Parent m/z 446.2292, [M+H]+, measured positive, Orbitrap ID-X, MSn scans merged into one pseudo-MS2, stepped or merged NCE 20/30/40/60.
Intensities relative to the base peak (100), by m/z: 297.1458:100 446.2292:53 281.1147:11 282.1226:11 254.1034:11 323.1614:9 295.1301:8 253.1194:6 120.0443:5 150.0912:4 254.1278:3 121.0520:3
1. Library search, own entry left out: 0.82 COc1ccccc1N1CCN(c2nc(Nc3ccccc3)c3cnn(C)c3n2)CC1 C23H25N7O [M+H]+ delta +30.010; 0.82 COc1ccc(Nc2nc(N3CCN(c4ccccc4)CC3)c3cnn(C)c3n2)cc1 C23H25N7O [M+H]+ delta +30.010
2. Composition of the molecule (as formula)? C24H27N7O2
3. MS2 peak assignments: 323.1614 C17H19N6O+; 297.1458 C15H17N6O+; 295.1301 C15H15N6O+; 281.1147 C14H13N6O+; 254.1034 C13H12N5O+; 253.1194 C13H13N6+; 150.0912 C9H12NO+; 120.0443 C7H6NO+
4. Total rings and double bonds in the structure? 15
5. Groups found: methoxy, aniline nitrogen, benzene ring, piperazine, pyrazole, pyrimidine
6. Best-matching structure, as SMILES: n1(C)ncc2c(Nc3cccc(OC)c3)nc(N3CCN(c4ccccc4OC)CC3)nc21
